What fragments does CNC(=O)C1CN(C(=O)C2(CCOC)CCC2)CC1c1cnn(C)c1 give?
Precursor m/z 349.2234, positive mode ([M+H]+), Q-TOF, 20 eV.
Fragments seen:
Mz = [141.091, 113.097, 81.070, 349.224, 317.198, 223.156, 83.086, 79.055]
height = [100, 75, 35, 30, 12, 8, 5, 3]
ann = ["C8H13O2+", "C7H13O+", "C6H9+", "C18H29N4O3+", "C17H25N4O2+", "", "C6H11+", "C6H7+"]
